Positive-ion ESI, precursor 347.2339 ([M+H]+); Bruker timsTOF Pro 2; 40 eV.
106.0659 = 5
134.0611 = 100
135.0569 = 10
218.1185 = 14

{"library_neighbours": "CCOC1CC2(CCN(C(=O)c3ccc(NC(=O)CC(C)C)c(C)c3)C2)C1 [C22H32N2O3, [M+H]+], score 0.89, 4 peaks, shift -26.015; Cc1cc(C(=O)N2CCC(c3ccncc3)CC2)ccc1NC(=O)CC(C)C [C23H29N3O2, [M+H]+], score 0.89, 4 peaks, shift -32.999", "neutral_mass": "346.2256", "candidate_formulas": "C20H30N2O3 (+2.8 ppm), C20H33ClF2 (+7.9 ppm), C17H32ClFN4 (-9.6 ppm); 20 CHNOPSFCl formulas within 10 ppm", "formula": "C20H30N2O3", "fragments": "218.1185 C13H16NO2+; 134.0611 C8H8NO+; 106.0659 C7H8N+", "smiles": "c1c(C(=O)NCC(CO)C2CCC2)ccc(NC(=O)CC(C)C)c1C", "name": "N-(2-cyclobutyl-3-hydroxypropyl)-3-methyl-4-(3-methylbutanamido)benzamide"}
